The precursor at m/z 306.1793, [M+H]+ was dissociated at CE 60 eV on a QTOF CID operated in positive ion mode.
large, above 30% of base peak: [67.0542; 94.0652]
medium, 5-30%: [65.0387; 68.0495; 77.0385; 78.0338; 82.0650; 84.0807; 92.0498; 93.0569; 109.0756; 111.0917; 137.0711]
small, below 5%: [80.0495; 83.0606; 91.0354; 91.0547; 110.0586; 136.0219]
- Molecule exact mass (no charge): 305.1715
- Which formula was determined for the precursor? C14H23F3N3O+
- Product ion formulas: 111.0917 C6H11N2+, 94.0652 C6H8N+, 93.0569 C6H7N+, 77.0385 C6H5+, 67.0542 C5H7+
- What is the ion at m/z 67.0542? C5H7+
- Assign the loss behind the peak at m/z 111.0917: C8H12F3NO
- Which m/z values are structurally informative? 84.0807 = tetrahydropyridinium (piperidine type)
- Molecular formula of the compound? C14H22F3N3O
- Count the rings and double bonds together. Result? 4
- Which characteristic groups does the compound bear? nitrile, urea, piperidine, trifluoromethyl
- Write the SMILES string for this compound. O=C(NC(CC(C)(C)C)C(F)(F)F)N1CCC(C#N)CC1
